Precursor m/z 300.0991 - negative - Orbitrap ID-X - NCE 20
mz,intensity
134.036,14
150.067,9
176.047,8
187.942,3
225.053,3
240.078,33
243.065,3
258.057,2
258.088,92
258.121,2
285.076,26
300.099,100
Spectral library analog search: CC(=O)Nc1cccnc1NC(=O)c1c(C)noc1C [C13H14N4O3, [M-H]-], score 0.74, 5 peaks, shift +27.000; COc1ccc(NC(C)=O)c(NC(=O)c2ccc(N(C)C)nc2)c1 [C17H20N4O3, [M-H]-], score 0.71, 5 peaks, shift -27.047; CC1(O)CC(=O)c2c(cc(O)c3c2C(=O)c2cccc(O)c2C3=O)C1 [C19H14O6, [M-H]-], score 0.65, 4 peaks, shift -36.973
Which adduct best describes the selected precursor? [M-H]-
If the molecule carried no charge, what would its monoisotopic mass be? 301.1063
Deduce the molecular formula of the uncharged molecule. C15H15N3O4
Structure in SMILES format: c1(C(N)=O)cc(OC)ccc1Oc1ncccc1NC(C)=O
